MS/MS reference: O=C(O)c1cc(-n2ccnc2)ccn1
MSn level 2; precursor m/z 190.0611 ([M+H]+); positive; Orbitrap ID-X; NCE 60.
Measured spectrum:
> 51.0227 : 161
> 65.0383 : 45
> 69.0444 : 995 [C3H5N2+]
> 78.0335 : 999 [C5H4N+]
> 92.0492 : 69
> 110.0598 : 33
> 119.0601 : 87
> 146.0710 : 39 [C8H8N3+]
